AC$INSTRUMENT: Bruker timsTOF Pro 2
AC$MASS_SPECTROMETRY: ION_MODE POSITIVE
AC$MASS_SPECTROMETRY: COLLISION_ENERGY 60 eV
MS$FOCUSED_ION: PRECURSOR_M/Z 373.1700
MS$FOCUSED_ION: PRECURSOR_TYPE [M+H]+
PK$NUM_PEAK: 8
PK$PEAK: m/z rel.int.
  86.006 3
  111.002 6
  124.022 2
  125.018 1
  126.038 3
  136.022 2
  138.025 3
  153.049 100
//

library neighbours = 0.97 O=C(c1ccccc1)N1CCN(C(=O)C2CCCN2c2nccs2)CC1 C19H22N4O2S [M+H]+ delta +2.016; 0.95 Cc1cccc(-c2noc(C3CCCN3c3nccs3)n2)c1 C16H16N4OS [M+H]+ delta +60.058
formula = C19H24N4O2S
fragments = 153.049 C7H9N2S+, 126.038 C6H8NS+, 111.002 C4H3N2S+
smiles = CN(C)C(=O)C(Cc1ccccc1)NC(=O)C1CCCN1c1nccs1
